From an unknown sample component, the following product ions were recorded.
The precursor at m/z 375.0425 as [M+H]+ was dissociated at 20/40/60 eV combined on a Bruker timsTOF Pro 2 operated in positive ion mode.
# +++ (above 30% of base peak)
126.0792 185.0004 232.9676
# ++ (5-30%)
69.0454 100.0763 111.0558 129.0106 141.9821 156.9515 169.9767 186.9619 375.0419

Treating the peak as [M+H]+ leaves a neutral of 375.0425 - 1.0073 = 374.0352 Da.
201 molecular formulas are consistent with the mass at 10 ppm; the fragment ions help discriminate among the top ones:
C11H16ClFN2O7S +0.4 ppm, 95%
C10H16FN2O8PS +0.9 ppm, 95%
C8H16ClF4N4O2PS -1.1 ppm, 89%
C13H13ClFN4O4P +1.4 ppm, 89%
C14H15ClN2O6S +3.4 ppm, 95%
Parsimony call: C14H15ClN2O6S (+3.4 ppm, RDBE 8) beats C11H16ClFN2O7S, which covers the fragments equally but needs more heteroatom kinds.
Given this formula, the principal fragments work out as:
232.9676 C8H6ClO4S+, loss of C6H10N2O2
185.0004 C8H6ClO3+, loss of C6H10N2O3S
129.0106 C6H6ClO+, loss of C8H10N2O5S
126.0792 C6H10N2O+, loss of C8H6ClO5S
69.0454 C3H5N2+, loss of C11H11ClO6S
Observed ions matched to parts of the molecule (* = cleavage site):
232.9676 *C(=O)c1cc(Cl)c(S(*)(=O)=O)cc1OC
185.0004 *c1cc(OC)c(C(=O)O)cc1Cl
126.0792 *Nc1c(C)noc1CC
Note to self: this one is Clc1cc(C(=O)O)c(OC)cc1S(=O)(=O)Nc1c(C)noc1CC, C14H15ClN2O6S.
